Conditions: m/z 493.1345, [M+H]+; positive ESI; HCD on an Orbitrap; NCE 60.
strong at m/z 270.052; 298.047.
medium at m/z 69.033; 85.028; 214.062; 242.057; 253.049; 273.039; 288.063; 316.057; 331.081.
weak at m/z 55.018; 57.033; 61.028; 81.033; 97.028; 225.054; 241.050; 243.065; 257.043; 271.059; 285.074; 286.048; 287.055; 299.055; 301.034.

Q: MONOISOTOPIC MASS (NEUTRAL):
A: 492.1268
Q: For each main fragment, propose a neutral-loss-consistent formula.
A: 331.081 C17H15O7+, 316.057 C16H12O7+, 298.047 C16H10O6+, 288.063 C15H12O6+, 273.039 C14H9O6+, 270.052 C15H10O5+, 253.049 C15H9O4+, 85.028 C4H5O2+
Q: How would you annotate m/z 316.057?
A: C16H12O7+
Q: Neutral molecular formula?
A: C23H24O12
Q: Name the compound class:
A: Benzenoids / Anthracenes
Q: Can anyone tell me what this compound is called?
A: 3-(beta-D-Glucopyranosyloxy)-1,7-dihydroxy-2,8-dimethoxy-6-methyl-9,10-anthracenedione
Q: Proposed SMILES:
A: COc1c(OC2OC(CO)C(O)C(O)C2O)cc2c(c1O)C(=O)c1c(cc(C)c(O)c1OC)C2=O
